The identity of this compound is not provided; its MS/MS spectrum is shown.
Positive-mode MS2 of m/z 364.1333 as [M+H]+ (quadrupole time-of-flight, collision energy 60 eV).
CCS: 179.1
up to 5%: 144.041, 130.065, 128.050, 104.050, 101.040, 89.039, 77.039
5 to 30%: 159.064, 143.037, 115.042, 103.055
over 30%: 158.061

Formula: C17H21N3O4S
Smiles: C1CN(C(=O)c2ccc3cc(OC)ccc3n2)CCC1NS(C)(=O)=O
